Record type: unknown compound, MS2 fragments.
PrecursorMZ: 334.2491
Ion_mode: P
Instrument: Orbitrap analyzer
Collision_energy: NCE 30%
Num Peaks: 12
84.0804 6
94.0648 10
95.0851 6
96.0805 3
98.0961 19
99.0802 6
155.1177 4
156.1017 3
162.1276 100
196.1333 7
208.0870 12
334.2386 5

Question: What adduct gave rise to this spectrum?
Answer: [M+H]+
Question: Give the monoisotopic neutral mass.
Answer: 333.2416
Question: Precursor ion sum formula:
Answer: C19H32N3O2+
Question: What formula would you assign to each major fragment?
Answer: 196.1333 C11H18NO2+, 162.1276 C11H16N+, 156.1017 C8H14NO2+, 155.1177 C8H15N2O+, 99.0802 C6H11O+, 98.0961 C6H12N+, 94.0648 C6H8N+, 84.0804 C5H10N+
Question: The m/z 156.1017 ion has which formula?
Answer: C8H14NO2+
Question: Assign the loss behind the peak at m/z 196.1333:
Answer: C8H14N2
Question: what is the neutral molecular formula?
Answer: C19H31N3O2
Question: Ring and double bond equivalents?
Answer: 6
Question: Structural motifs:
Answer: amide
Question: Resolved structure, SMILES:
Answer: Cn1cccc1C1CCCCCN1C(=O)CNC(=O)CC(C)(C)C
